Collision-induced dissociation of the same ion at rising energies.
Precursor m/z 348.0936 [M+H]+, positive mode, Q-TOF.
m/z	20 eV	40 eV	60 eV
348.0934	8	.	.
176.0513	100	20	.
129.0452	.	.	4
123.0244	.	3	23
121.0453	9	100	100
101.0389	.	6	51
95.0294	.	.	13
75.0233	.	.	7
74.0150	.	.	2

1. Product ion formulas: 176.0513 C10H7FNO+; 95.0294 C6H4F+
2. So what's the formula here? C15H14FN5O2S
3. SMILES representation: Cc1nnc(SCc2ncc(-c3cccc(F)c3)o2)n1CC(N)=O
